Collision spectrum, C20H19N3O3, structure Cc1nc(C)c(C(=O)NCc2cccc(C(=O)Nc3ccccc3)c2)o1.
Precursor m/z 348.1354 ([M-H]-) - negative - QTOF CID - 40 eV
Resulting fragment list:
m/z:251.083; abundance:100; id:C15H11N2O2-
m/z:96.046; abundance:73; id:C5H6NO-
m/z:223.088; abundance:41; id:C14H11N2O-
m/z:196.076; abundance:27; id:C13H10NO-
m/z:104.051; abundance:20; id:C7H6N-
m/z:132.046; abundance:17; id:C8H6NO-
m/z:77.040; abundance:6; id:C6H5-
m/z:118.030; abundance:5; id:C7H4NO-
Ion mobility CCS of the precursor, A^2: 196.3
